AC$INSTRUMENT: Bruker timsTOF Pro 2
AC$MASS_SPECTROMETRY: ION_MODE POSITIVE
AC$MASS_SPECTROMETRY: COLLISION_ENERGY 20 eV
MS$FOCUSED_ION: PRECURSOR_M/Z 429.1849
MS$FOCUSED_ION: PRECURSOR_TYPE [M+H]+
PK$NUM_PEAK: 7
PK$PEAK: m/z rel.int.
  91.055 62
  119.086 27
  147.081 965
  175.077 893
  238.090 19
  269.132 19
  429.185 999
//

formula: C23H28N2O4S
smiles: COc1ccccc1C1(C(=O)NC2CCN(S(=O)(=O)c3ccc(C)cc3)CC2)CC1
